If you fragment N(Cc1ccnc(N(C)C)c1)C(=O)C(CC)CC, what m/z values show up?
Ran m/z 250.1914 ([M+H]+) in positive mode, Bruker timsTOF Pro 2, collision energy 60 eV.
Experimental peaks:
{"mz_values": [80.0498, 92.0501, 93.0552, 94.0657, 95.0620, 107.0609, 107.0735, 108.0688, 119.0615, 120.0665, 121.0767, 123.0924, 136.0876, 136.1005, 150.1035], "intensity_values": [95, 53, 57, 54, 36, 67, 43, 39, 52, 38, 83, 93, 62, 82, 100], "ion": ["C5H6N+", "C6H6N+", "", "C6H8N+", "", "C6H7N2+", "", "C6H8N2+", "C7H7N2+", "", "C7H9N2+", "C7H11N2+", "C7H10N3+", "C8H12N2+", "C8H12N3+"]}
